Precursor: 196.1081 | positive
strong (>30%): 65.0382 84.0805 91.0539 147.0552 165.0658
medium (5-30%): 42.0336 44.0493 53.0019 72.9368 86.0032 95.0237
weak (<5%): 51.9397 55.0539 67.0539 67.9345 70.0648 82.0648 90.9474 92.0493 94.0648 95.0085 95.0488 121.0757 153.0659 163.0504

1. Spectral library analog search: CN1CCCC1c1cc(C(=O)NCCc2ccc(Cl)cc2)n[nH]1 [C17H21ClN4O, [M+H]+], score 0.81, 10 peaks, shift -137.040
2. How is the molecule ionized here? [M+H]+
3. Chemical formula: C9H13N3O2
4. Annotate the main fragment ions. 165.0658 C8H9N2O2+; 147.0552 C8H7N2O+; 95.0237 C4H3N2O+; 84.0805 C5H10N+; 82.0648 C5H8N+; 65.0382 C5H5+; 44.0493 C2H6N+; 42.0336 C2H4N+
5. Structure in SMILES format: CN1CCCC1c1cc(C(=O)O)n[nH]1
6. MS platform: Orbitrap ID-X
7. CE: 60% (normalized)
